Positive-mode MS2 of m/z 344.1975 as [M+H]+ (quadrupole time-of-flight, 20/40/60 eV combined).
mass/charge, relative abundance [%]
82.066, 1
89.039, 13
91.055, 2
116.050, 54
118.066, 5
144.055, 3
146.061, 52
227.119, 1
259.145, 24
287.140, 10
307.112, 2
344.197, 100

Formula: C19H25N3O3
Fragments: 287.140 C16H19N2O3+; 259.145 C15H19N2O2+; 146.061 C9H8NO+; 118.066 C8H8N+; 116.050 C8H6N+; 89.039 C7H5+
Smiles: N1(Cc2cc(C#N)ccc2OC)CCC(C(O)C(=O)NC2CC2)CC1
